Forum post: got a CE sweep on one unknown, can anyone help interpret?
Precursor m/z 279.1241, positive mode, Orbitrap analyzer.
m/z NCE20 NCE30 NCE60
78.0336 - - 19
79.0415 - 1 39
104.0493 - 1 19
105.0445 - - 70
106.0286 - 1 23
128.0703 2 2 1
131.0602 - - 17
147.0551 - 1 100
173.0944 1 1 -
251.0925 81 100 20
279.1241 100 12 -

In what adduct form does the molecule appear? [M+H]+
Which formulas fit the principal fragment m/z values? 251.0925 C14H11N4O+; 106.0286 C6H4NO+; 105.0445 C6H5N2+; 104.0493 C7H6N+; 79.0415 C5H5N+; 78.0336 C5H4N+
Proposed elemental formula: C16H14N4O
Structure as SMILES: c1cc(-c2nc(C3(c4ccncc4)CCC3)no2)ccn1
